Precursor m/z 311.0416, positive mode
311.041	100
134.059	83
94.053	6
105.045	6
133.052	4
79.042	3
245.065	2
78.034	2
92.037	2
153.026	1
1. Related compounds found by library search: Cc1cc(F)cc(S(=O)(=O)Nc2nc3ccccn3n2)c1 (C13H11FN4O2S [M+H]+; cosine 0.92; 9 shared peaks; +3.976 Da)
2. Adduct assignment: [M+H]+
3. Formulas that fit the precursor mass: C7H11F5N4S2 (-0.7 ppm), C10H2F4N8 (+1.5 ppm), C12H8F2N4O2S (+2.3 ppm), C12H11N2O6P (-3.7 ppm), C9H12ClF5N2S (+4.3 ppm); 83 CHNOPSFCl formulas within 10 ppm
4. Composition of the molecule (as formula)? C12H8F2N4O2S
5. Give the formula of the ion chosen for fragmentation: C12H9F2N4O2S+
6. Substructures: sulfonamide; benzene ring; pyridine; aryl fluoride
7. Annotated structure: c1ccc(F)c(S(=O)(=O)Nc2nc3ccccn3n2)c1F
8. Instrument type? Bruker timsTOF Pro 2
9. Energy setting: stepped 20/40/60 eV
10. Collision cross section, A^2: 160.9
